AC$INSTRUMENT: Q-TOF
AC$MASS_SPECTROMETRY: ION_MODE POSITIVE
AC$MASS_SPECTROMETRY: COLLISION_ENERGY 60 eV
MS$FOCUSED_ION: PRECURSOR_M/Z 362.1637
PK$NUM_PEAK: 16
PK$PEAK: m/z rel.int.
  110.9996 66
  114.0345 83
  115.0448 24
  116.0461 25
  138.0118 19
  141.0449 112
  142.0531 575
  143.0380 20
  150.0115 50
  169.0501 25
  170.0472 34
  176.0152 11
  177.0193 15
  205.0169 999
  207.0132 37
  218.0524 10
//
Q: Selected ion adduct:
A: [M+H]+
Q: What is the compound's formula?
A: C19H24ClN3O2
Q: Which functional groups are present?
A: amide; benzene ring; pyrazole; aryl chloride
Q: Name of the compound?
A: N-[3-(tert-butoxy)cyclobutyl]-1-(4-chlorophenyl)-N-methyl-1H-pyrazole-3-carboxamide
Q: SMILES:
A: CN(C(=O)c1ccn(-c2ccc(Cl)cc2)n1)C1CC(OC(C)(C)C)C1
